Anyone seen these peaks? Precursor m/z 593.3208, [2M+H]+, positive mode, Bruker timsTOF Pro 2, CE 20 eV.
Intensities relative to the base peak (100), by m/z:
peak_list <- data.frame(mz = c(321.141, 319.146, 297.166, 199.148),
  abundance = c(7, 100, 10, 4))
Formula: C15H24N2O2S
Smiles: C(OC)C1CCCN(C(=O)NCc2ccc(C)s2)CC1
